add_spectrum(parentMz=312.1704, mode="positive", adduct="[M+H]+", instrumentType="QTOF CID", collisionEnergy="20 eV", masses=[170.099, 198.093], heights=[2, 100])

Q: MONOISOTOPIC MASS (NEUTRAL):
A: 311.1634
Q: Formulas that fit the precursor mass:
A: C18H21N3O2 (-0.8 ppm), C13H21F4N3O (+3.4 ppm), C11H26N3O5P (+6.8 ppm), C14H17N9 (+7.8 ppm); 25 CHNOPSFCl formulas within 10 ppm
Q: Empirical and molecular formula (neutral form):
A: C18H21N3O2
Q: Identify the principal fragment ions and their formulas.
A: 198.093 C13H12NO+
Q: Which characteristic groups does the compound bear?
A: amide; tertiary amine; benzene ring; pyridine; pyrrolidine
Q: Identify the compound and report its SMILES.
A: NC(=O)C1CCCN1Cc1ccc(OCc2ccccn2)cc1
Q: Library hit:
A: 1-({4-[(pyridin-2-yl)methoxy]phenyl}methyl)pyrrolidine-2-carboxamide
